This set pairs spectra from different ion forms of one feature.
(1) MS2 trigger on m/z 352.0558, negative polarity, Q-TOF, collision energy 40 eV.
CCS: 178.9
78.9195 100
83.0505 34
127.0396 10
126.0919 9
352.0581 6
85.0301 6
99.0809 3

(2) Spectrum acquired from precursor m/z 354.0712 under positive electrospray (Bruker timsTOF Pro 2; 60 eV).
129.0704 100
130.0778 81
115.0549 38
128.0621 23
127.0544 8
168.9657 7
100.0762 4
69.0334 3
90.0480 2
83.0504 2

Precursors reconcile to 353.0631 from 352.0558 as [M-H]-; 353.0639 from 354.0712 as [M+H]+.
formula	C16H20BrNO3
fragments	from the [M-H]- precursor, 127.0396 C6H7O3-, 126.0919 C7H12NO-, 85.0301 C4H5O2-, 83.0505 C5H7O-, 78.9195 Br-
smiles	C(C)(CC(=O)O)CC(=O)N1CCCC1c1cccc(Br)c1
